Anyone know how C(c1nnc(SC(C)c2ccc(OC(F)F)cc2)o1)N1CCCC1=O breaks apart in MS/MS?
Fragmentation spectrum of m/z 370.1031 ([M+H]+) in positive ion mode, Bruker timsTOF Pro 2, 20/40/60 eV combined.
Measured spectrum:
#M/Z Height label
77.039 5 C6H5+
93.070 4 C7H9+
98.061 13 C5H8NO+
103.055 13
121.066 53
126.056 7
171.062 100 C9H9F2O+
200.050 18
Ion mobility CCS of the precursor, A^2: 177.0
